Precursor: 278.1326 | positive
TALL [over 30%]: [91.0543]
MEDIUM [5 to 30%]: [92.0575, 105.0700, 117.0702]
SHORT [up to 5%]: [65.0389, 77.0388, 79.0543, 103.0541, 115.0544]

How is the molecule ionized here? [M+H]+. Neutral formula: C14H19N3OS. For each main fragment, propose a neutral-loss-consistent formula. 117.0702 C9H9+, 115.0544 C9H7+, 105.0700 C8H9+, 91.0543 C7H7+. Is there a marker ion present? 91.0543 = benzyl/tropylium, 77.0388 = phenyl. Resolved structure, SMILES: Cc1nnc(CN(C)C(CO)Cc2ccccc2)s1. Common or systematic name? 2-{methyl[(5-methyl-1,3,4-thiadiazol-2-yl)methyl]amino}-3-phenylpropan-1-ol. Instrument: Bruker timsTOF Pro 2. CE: 60 eV. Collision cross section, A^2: 161.4.
